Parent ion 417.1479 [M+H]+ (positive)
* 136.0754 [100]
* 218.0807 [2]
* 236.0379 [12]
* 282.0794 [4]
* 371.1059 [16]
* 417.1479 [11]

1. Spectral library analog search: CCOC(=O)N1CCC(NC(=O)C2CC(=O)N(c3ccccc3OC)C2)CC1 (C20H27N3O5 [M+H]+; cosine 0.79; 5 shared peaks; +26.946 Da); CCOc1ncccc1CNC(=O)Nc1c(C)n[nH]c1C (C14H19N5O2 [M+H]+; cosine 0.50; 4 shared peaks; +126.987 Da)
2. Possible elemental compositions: C21H24N2O5S (+0.1 ppm), C13H28N4O7S2 (+1.6 ppm), C22H17FN6O2 (+2.2 ppm), C20H29ClO5S (-4.3 ppm); 96 CHNOPSFCl formulas within 5 ppm
3. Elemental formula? C21H24N2O5S
4. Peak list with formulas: 371.1059 C19H19N2O4S+; 282.0794 C13H16NO4S+; 236.0379 C11H10NO3S+; 136.0754 C8H10NO+
5. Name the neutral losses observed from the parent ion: C2H6O (ethanol) to 371.1059
6. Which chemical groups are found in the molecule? ester, amide, lactam, methoxy, benzene ring, thiophene
7. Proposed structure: CCOC(=O)c1cc(CC)sc1NC(=O)C1CC(=O)N(c2ccc(OC)cc2)C1
8. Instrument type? Orbitrap ID-X
9. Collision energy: NCE 20%
